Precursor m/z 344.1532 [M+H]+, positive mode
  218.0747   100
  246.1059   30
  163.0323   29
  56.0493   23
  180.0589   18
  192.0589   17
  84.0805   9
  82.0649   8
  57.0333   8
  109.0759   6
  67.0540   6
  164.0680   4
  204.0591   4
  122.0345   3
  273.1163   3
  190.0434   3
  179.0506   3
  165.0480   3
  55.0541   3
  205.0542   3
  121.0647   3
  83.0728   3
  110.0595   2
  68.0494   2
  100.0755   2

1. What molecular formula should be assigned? C17H21N5OS
2. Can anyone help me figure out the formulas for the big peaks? 246.1059 C13H16N3S+; 218.0747 C11H12N3S+; 180.0589 C8H10N3S+; 163.0323 C8H7N2S+; 56.0493 C3H6N+
3. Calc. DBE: 10
4. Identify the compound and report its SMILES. CCc1nc(C2CCCCN2c2ncnc3sc(C)c(C)c23)no1
5. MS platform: Orbitrap ID-X
6. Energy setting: NCE 60%
